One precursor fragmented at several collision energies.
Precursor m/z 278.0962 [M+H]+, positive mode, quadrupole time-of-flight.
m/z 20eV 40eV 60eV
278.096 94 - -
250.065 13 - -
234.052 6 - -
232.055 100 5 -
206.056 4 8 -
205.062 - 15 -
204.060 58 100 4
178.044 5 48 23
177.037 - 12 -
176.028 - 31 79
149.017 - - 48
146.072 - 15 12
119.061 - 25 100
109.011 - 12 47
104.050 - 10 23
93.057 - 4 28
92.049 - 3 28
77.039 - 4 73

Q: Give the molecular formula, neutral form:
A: C13H15N3O2S
Q: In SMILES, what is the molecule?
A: CCOC(=O)C(C)Sc1ncn(-c2ccccc2)n1
Q: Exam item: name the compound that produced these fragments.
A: ethyl 2-[(1-phenyl-1H-1,2,4-triazol-3-yl)sulfanyl]propanoate
